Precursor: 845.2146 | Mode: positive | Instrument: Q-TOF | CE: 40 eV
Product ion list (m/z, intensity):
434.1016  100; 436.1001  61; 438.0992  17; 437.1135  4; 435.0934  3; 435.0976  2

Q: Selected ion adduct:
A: [2M+Na]+
Q: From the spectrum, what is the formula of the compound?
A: C19H23Cl2N3O3
